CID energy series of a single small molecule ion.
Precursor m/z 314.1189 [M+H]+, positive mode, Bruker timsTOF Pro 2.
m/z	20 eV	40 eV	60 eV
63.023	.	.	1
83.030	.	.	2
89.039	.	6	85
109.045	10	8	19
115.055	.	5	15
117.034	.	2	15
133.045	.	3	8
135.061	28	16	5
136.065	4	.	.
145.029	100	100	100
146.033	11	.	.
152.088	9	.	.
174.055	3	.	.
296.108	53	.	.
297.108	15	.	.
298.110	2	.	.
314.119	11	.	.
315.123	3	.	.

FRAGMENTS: 296.108 C18H15FNO2+; 135.061 C9H8F+; 109.045 C7H6F+; 89.039 C7H5+
FORMULA: C18H16FNO3
SMILES: c1cc(F)ccc1C(CO)CNC(=O)c1coc2ccccc12
